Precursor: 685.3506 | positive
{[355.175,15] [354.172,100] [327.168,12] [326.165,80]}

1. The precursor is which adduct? [2M+Na]+
2. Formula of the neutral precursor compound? C17H22FN5O
3. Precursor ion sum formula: C34H44F2N10NaO2+
4. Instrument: Bruker timsTOF Pro 2
5. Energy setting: stepped 20/40/60 eV
6. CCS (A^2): 268.5
